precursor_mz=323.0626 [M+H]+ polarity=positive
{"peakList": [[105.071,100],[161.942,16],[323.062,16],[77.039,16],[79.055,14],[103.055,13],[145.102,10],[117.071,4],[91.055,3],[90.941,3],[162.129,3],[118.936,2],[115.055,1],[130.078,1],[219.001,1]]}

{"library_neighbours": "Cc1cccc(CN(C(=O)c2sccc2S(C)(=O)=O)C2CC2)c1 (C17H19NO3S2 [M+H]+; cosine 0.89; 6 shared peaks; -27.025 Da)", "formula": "C15H15ClN2O2S", "fragments": "161.942 C4HClNO2S+, 105.071 C8H9+, 103.055 C8H7+, 79.055 C6H7+, 77.039 C6H5+", "smiles": "Oc1nsc(C(=O)N(CC=C)CCc2ccccc2)c1Cl", "name": "4-chloro-3-hydroxy-N-(2-phenylethyl)-N-(prop-2-en-1-yl)-1,2-thiazole-5-carboxamide", "instrument": "Bruker timsTOF Pro 2", "collision_energy": "20/40/60 eV combined", "ccs": "166.6"}
